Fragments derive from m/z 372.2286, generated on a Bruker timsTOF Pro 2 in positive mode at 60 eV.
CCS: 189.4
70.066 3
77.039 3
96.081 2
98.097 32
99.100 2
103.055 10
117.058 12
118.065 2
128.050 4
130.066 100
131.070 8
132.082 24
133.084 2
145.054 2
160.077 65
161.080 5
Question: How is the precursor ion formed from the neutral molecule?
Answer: [M+H]+
Question: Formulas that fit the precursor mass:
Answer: C21H29N3O3 (+1.2 ppm), C11H27F2N9O3 (+2.2 ppm), C12H34N7O2PS (-5.1 ppm), C16H35F2N3S2 (-7.3 ppm), C18H30F5NO (-9.2 ppm); 42 CHNOPSFCl formulas within 10 ppm
Question: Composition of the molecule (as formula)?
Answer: C21H29N3O3
Question: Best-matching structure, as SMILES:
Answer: c1ccc(OC)c2c(CC(=O)NC3CCN(CC4CCOC4)CC3)c[nH]c12
